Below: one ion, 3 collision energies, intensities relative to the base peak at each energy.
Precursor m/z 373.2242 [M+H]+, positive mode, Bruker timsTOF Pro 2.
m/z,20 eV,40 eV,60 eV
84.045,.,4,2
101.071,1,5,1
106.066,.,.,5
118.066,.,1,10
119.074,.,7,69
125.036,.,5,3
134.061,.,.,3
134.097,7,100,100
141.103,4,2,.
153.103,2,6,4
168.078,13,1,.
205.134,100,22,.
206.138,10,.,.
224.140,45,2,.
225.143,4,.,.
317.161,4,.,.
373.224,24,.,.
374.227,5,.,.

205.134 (C12H17N2O+) dominates at low energy and 134.097 (C9H12N+) at high energy.
Give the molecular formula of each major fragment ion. 224.140 C11H18N3O2+; 205.134 C12H17N2O+; 168.078 C7H10N3O2+; 134.097 C9H12N+; 119.074 C8H9N+; 118.066 C8H8N+
Formula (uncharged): C20H28N4O3
Annotated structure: CCc1ccccc1NC(=O)CN(C)CC(=O)Nc1cc(C(C)(C)C)no1
Compound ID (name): N-(3-tert-butyl-1,2-oxazol-5-yl)-2-({[(2-ethylphenyl)carbamoyl]methyl}(methyl)amino)acetamide
